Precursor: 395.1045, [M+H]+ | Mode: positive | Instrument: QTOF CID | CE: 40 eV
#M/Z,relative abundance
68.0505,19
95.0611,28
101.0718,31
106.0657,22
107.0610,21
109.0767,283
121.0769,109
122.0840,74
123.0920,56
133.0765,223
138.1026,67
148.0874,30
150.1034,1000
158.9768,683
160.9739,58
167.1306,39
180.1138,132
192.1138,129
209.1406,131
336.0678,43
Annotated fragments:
158.9768 C7H5Cl2+; 150.1034 C8H12N3+; 109.0767 C6H9N2+
Fragment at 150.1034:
C8H12N3+
Based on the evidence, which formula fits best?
C18H20Cl2N4O2
Top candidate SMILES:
O=C(Cc1cc(Cl)ccc1Cl)N1CC(NC(C)=O)C(c2ccnn2C)C1
